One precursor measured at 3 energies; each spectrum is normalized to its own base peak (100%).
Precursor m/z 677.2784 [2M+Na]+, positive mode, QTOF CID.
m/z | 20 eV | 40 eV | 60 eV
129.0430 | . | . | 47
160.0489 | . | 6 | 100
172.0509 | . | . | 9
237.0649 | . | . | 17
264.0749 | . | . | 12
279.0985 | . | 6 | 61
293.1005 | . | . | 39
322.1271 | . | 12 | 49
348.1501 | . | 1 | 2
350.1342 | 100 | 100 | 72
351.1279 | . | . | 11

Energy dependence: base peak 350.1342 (C15H17N7NaO2+) at low CE -> 160.0489 (C6H7N3NaO+) at high CE.
FORMULA: C15H17N7O2
SMILES: COc1ccc(-n2nc(C(=O)NCc3nnn(C)n3)cc2C)cc1
